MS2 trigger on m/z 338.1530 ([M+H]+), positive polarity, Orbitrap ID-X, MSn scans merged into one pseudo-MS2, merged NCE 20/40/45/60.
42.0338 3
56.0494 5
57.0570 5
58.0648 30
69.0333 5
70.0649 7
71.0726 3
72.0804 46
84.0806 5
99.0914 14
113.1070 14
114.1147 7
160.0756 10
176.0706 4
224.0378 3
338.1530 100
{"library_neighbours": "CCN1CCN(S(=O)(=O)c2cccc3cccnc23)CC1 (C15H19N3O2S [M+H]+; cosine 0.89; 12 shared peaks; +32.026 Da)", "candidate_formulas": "C16H23N3O3S (-0.9 ppm), C10H22F3N3O6 (-1.0 ppm), C11H18F3N7O2 (-5.0 ppm); 24 CHNOPSFCl formulas within 5 ppm", "formula": "C16H23N3O3S", "diagnostic_ions": "70.0649 = pyrrolinium (proline/pyrrolidine immonium)", "smiles": "CCN1CCN(S(=O)(=O)c2ccc(N3CCCC3=O)cc2)CC1", "name": "1-{4-[(4-ethyl-1-piperazinyl)sulfonyl]phenyl}-2-pyrrolidinone"}
